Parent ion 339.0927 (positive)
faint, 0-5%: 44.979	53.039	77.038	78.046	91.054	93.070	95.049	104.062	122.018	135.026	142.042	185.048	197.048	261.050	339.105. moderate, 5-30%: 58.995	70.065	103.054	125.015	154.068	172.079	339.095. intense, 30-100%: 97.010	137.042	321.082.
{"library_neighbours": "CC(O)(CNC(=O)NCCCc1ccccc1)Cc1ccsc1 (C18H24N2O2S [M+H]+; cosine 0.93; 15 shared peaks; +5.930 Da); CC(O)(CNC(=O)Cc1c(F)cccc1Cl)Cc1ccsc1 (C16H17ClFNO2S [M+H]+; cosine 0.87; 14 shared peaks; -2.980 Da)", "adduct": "[M+H]+", "candidate_formulas": "C16H19ClN2O2S (-0.5 ppm), C9H10F4N8O2 (-2.5 ppm), C25H10N2 (+3.0 ppm); 51 CHNOPSFCl formulas within 5 ppm", "formula": "C16H19ClN2O2S", "precursor_ion": "C16H20ClN2O2S+", "fragments": "321.082 C16H18ClN2OS+, 172.079 C8H14NOS+, 154.068 C8H12NS+, 137.042 C8H9S+, 97.010 C5H5S+", "smiles": "CC(O)(CNC(=O)NCc1ccc(Cl)cc1)Cc1ccsc1", "instrument": "Orbitrap ID-X, MSn scans merged into one pseudo-MS2", "collision_energy": "stepped or merged NCE 15/20/40/60"}
